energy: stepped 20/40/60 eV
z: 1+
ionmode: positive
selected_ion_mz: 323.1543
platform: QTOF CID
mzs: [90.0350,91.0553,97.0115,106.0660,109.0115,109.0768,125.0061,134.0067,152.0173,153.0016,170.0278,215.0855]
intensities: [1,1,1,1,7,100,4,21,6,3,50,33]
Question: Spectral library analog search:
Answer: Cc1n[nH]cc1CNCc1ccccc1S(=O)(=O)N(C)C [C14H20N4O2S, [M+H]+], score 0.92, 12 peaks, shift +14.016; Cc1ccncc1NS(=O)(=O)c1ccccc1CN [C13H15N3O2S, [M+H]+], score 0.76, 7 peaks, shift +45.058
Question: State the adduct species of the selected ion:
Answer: [M+H]+
Question: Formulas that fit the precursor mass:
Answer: C15H22N4O2S (+2.1 ppm), C22H23Cl (-5.6 ppm), C12H26N4O2S2 (-8.4 ppm); 39 CHNOPSFCl formulas within 10 ppm
Question: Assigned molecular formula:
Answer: C15H22N4O2S
Question: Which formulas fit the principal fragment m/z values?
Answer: 215.0855 C9H15N2O2S+, 170.0278 C7H8NO2S+, 134.0067 C7H4NS+, 109.0768 C6H9N2+, 109.0115 C6H5S+
Question: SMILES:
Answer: c1(CNCc2c(C)n[nH]c2C)ccccc1S(=O)(=O)N(C)C
